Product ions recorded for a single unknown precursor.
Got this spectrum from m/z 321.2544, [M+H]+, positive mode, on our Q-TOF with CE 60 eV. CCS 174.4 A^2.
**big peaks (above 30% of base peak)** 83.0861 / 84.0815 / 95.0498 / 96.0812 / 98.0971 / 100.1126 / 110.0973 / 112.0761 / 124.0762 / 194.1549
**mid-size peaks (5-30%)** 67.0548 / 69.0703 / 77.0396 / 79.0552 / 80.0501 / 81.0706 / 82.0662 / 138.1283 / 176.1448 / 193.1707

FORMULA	C19H32N2O2
NAME	1-(2,4-dimethylpent-4-enoyl)-tetradecahydrocyclopenta[b]1,5-diazacycloundecan-9-one
SMILES	C=C(C)CC(C)C(=O)N1CCCCCCNC(=O)C2CCCC21
